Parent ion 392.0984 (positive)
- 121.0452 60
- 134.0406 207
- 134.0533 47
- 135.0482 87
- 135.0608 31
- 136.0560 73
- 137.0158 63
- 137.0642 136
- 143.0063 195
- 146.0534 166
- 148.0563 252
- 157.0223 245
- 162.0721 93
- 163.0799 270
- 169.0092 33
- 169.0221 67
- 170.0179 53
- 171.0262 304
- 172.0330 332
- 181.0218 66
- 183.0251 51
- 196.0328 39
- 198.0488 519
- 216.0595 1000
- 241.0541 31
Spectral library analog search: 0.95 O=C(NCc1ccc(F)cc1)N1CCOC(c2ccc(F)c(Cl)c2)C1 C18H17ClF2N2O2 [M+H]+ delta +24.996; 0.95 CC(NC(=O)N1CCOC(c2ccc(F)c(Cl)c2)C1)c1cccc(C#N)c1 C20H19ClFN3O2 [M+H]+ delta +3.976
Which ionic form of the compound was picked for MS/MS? [M+H]+
Possible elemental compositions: C19H16ClF2N3O2 (+3.1 ppm), C14H14ClF4N7 (-6.2 ppm), C20H19F2NOS2 (+9.0 ppm); 157 CHNOPSFCl formulas within 10 ppm
Deduce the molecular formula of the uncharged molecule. C19H16ClF2N3O2
Formula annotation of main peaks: 148.0563 C9H7FN+; 143.0063 C7H5ClF+; 134.0406 C8H5FN+
Proposed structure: N#Cc1ccc(F)c(CNC(=O)N2CCOC(c3ccc(F)c(Cl)c3)C2)c1
Instrument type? Bruker timsTOF Pro 2
Which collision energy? 40 eV
Collision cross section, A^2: 189.8
